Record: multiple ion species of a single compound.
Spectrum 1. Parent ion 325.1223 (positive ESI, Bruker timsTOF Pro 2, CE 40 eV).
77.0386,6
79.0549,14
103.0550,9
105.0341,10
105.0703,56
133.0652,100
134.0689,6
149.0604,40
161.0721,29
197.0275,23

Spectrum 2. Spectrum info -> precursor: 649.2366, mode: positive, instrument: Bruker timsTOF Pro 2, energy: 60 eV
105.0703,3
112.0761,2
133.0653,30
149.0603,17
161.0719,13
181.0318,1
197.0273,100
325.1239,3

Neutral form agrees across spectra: 324.1150 from 325.1223 as [M+H]+; 324.1147 from 649.2366 as [2M+H]+.
1. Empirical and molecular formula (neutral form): C15H20N2O4S
2. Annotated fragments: from the [M+H]+ precursor, 197.0275 C9H9O3S+, 133.0652 C9H9O+, 105.0703 C8H9+, 105.0341 C7H5O+, 79.0549 C6H7+
3. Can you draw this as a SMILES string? CC1NC(=O)CCC1NS(=O)(=O)c1ccc2c(c1)CCCO2
